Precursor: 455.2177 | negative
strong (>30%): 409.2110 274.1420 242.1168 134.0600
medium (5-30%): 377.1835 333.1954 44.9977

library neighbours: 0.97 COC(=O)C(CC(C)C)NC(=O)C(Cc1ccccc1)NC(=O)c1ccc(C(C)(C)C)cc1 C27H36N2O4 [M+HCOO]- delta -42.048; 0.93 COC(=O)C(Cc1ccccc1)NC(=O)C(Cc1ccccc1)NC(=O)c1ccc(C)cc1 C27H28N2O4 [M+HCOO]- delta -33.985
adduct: [M+HCOO]-
candidate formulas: C17H27FN8O3 (+1.2 ppm), C24H30N2O4 (-2.6 ppm), C13H31F4N6O2P (+3.1 ppm), C11H29F3N8O5 (-4.4 ppm); 41 CHNOPSFCl formulas within 5 ppm
formula: C24H30N2O4
precursor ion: C25H31N2O6-
fragments: 409.2110 C24H29N2O4-, 333.1954 C22H25N2O-, 242.1168 C15H16NO2-, 134.0600 C8H8NO-, 44.9977 CHO2-
rdbe: 11
groups: ester; amide; methoxy; benzene ring
smiles: COC(=O)C(CC(C)C)NC(=O)C(Cc1ccccc1)NC(=O)c1ccc(C)cc1
instrument: Orbitrap ID-X
collision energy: NCE 20%
